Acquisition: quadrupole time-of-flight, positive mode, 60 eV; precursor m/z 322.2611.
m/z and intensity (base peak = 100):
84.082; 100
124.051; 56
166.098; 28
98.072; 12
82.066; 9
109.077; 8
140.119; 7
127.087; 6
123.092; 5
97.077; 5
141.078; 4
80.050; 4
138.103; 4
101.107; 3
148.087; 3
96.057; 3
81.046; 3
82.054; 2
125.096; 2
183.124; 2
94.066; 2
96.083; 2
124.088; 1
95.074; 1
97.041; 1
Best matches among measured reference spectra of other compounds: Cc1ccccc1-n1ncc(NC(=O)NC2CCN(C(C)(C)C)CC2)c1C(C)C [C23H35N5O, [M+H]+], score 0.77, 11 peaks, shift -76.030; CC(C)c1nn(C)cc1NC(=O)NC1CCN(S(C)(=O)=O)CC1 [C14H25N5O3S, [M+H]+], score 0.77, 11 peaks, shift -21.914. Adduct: [M+H]+. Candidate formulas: C14H32FN5O2 (-0.6 ppm), C17H31N5O (+3.0 ppm), C16H35NO5 (+7.2 ppm); 6 CHNOPSFCl formulas within 10 ppm. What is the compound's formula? C17H31N5O. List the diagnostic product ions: 84.082 = tetrahydropyridinium (piperidine type). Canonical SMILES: CC(C)c1nn(C)cc1NC(=O)NC1CCN(C(C)(C)C)CC1.
